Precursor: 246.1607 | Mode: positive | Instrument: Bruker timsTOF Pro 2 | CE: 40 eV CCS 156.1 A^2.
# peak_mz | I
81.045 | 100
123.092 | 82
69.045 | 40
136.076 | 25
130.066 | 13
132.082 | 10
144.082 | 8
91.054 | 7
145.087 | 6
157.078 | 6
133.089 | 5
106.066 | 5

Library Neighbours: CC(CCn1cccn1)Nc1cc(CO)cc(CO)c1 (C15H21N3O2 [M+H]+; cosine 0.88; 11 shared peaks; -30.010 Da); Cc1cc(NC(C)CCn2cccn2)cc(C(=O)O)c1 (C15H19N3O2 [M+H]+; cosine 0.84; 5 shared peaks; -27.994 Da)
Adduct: [M+H]+
Neutral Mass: 245.1528
Formula: C14H19N3O
Fragments: 136.076 C8H10NO+; 130.066 C9H8N+; 123.092 C7H11N2+; 81.045 C4H5N2+; 69.045 C3H5N2+
Diagnostic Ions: 91.054 = benzyl/tropylium
Groups: alcohol; aniline nitrogen; benzene ring; pyrazole
Name: (3-{[4-(1H-pyrazol-1-yl)butan-2-yl]amino}phenyl)methanol
Smiles: CC(CCn1cccn1)Nc1cccc(CO)c1
